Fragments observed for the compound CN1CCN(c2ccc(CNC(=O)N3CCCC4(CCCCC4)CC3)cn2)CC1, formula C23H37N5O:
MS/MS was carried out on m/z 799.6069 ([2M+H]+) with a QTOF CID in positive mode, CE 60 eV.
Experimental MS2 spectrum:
over 30%: [178.134,190.135,400.308]
5 to 30%: [233.140,343.249]
up to 5%: [176.082,194.154]
CCS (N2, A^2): 290.0
